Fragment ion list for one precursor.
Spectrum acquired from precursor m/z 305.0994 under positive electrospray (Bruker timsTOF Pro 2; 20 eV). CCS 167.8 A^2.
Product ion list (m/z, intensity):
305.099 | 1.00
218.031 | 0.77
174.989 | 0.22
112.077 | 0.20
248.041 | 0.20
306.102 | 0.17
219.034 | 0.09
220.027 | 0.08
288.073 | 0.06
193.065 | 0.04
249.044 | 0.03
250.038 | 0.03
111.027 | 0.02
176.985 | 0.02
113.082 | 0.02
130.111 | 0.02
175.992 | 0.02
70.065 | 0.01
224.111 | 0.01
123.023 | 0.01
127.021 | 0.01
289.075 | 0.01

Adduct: [M+H]+
Monoisotopic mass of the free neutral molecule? 304.0915
Give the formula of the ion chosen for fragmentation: C12H21N2O3S2+
For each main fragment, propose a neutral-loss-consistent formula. 288.073 C12H18NO3S2+, 248.041 C9H14NO3S2+, 218.031 C8H12NO2S2+, 193.065 C6H13N2O3S+, 174.989 C6H7O2S2+, 112.077 C6H10NO+
How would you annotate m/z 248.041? C9H14NO3S2+
Which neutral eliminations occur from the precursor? H3N (ammonia) to 288.073; C4H9NO (morpholine) to 218.031
From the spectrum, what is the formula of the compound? C12H20N2O3S2
Ring/double-bond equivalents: 4
Present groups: primary amine; sulfonamide; morpholine; thiophene
In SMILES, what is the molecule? Cc1cc(S(=O)(=O)N2CCOC(C(C)N)C2)sc1C
